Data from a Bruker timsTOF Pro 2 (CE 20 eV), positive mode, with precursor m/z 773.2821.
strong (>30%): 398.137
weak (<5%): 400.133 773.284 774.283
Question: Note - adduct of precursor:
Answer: [2M+Na]+
Question: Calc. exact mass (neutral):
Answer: 375.1462
Question: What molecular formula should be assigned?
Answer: C18H22ClN5O2
